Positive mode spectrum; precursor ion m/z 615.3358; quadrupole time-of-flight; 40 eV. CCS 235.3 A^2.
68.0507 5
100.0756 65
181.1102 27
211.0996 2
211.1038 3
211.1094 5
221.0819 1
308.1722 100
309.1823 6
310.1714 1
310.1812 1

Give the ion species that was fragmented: [2M+H]+
Determine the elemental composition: C14H21N5O3
Major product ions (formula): 308.1722 C14H22N5O3+; 211.1094 C10H15N2O3+; 181.1102 C8H13N4O+; 100.0756 C5H10NO+; 68.0507 C4H6N+
Compute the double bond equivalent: 7
Proposed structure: n1(C)cc(N2CCN(C(=O)C3CC(OC)CN3)CC2=O)cn1
